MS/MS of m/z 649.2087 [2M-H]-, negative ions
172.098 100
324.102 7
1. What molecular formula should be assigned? C16H20ClNO4
2. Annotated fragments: 172.098 C8H14NO3-
3. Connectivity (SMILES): O=C(Cc1ccccc1Cl)NCC(C(=O)O)C1CCOCC1
4. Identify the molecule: 3-[2-(2-chlorophenyl)acetamido]-2-(oxan-4-yl)propanoic acid
5. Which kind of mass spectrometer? Bruker timsTOF Pro 2
6. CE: 60 eV
7. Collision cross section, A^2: 244.5
